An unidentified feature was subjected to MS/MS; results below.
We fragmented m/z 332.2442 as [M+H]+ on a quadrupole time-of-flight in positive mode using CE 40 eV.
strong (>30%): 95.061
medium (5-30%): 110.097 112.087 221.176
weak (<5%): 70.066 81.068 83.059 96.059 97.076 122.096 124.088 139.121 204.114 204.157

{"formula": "C18H29N5O", "smiles": "Cn1ccnc1CN(C(=O)CC1(N)CCC1)C1CC12CCNCC2"}
